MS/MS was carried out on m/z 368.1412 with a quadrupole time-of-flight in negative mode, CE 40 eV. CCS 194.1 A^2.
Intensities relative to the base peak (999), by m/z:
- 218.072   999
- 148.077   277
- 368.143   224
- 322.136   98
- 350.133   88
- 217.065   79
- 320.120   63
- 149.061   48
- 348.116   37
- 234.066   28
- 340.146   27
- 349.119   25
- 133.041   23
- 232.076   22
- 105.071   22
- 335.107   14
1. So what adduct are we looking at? [M-H]-
2. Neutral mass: 369.1477
3. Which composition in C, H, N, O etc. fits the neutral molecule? C23H19N3O2
4. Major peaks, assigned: 350.133 C23H16N3O-, 322.136 C22H16N3-, 320.120 C22H14N3-, 218.072 C14H8N3-, 148.077 C9H10NO-
5. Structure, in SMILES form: Cc1cccc(C(=O)Nc2ccccc2-c2nc3ccccc3nc2O)c1C
